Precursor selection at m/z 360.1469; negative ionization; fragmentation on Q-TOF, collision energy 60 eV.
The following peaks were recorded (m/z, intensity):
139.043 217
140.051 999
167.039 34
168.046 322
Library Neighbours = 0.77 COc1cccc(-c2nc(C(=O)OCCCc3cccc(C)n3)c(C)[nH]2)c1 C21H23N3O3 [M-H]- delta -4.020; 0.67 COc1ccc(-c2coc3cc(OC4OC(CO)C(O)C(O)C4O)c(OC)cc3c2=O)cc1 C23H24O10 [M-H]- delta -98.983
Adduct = [M-H]-
Neutral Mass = 361.1539
Candidate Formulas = C20H19N5O2 (+0.8 ppm), C19H24ClN3O2 (-4.2 ppm), C18H29Cl2NO2 (-9.3 ppm); 64 CHNOPSFCl formulas within 10 ppm
Formula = C20H19N5O2
Groups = amide; benzene ring; pyridine; pyrazole
Name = 3-methyl-6-phenyl-N-[3-(1H-pyrazol-1-yl)propyl]-[1,2]oxazolo[5,4-b]pyridine-4-carboxamide
Smiles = Cc1noc2nc(-c3ccccc3)cc(C(=O)NCCCn3cccn3)c12
